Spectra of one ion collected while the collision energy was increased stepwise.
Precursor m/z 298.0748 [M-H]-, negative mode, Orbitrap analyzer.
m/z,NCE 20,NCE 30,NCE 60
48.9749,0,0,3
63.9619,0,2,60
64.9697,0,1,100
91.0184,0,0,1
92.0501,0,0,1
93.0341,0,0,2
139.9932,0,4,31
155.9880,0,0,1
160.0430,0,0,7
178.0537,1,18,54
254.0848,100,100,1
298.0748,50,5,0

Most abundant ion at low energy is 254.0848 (C12H16NO3S-); at high energy it is 64.9697 (HO2S-).
Question: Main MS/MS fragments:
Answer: 254.0848 C12H16NO3S-, 178.0537 C6H12NO3S-, 139.9932 C6H4O2S-, 64.9697 HO2S-, 63.9619 O2S-
Question: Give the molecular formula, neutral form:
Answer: C13H17NO5S
Question: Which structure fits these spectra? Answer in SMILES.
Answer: O=C(O)c1ccc(S(=O)(=O)NCC2CCOCC2)cc1
